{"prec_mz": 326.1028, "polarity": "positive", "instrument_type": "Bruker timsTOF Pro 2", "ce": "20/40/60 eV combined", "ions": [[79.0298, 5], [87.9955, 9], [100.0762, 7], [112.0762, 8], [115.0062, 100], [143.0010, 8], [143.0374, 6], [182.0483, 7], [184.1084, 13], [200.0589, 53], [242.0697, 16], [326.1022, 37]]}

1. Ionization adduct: [M+H]+
2. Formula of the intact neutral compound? C13H16ClN5O3
3. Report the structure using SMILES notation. Cc1noc(C2CN(C(=O)Cn3cc(Cl)cn3)CC(C)O2)n1
